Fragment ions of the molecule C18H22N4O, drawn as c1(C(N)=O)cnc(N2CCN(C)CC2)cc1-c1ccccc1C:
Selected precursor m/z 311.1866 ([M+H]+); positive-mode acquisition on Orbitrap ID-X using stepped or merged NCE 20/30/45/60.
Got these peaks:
above 30% of base peak: 209.1076 254.1288 311.1868 | 5-30%: 166.0654 184.0760 280.1446 | below 5%: 58.0651 84.0807 167.0733 168.0810 208.0998 211.1233 237.1025
